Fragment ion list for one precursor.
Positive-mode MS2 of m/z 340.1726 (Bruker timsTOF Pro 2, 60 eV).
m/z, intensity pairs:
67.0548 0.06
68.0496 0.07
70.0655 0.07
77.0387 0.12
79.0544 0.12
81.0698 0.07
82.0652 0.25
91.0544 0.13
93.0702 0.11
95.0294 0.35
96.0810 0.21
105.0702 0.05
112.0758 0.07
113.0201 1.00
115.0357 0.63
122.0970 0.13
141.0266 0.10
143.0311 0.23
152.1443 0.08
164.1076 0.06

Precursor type [M+H]+; M(neutral) = 340.1726 - 1.0073 = 339.1653 Da.
Taking C18H23F2NO3 from the 34 candidates at 10 ppm (+2.1 ppm error, RDBE 7).
Diagnostic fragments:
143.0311 C7H5F2O+, loss of C11H19NO2
122.0970 C8H12N+, loss of C10H12F2O3
115.0357 C6H5F2+, loss of C12H19NO3
113.0201 C6H3F2+, loss of C12H21NO3
96.0810 C6H10N+, loss of C12H14F2O3
95.0294 C6H4F+, loss of C12H20FNO3
82.0652 C5H8N+, loss of C13H16F2O3
Substructure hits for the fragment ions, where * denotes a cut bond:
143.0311 *COc1cc(F)cc(F)c1
115.0357 *c1cc(F)cc(F)c1
113.0201 *c1cc(F)cc(F)c1
Verdict: O=C(COc1cc(F)cc(F)c1)N1CCC(O)C(C2CCCC2)C1 (formula C18H23F2NO3).
